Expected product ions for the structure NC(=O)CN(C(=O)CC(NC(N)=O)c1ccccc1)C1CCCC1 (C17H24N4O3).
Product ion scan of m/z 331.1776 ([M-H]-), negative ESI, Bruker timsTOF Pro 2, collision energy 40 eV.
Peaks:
(141.104,100) [C7H13N2O-]
(146.062,7) [C9H8NO-]
(158.059,7)
(159.069,12)
(165.104,5) [C9H13N2O-]
(166.087,8) [C9H12NO2-]
(185.046,5)
(189.068,5) [C10H9N2O2-]
(211.045,2)
(228.138,32)
(271.144,4) [C16H19N2O2-]
CCS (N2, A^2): 188.4
